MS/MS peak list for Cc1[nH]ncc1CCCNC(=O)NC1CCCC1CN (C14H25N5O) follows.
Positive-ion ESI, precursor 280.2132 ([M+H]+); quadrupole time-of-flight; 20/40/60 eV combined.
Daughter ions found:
81.0705:18[C6H9+] 95.0611:37[C5H7N2+] 115.1238:28[C6H15N2+] 123.0925:24[C7H11N2+] 140.1193:100[C7H14N3+] 263.1874:28[C14H23N4O+] 280.2139:27[C14H26N5O+]
Collision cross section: 164.0
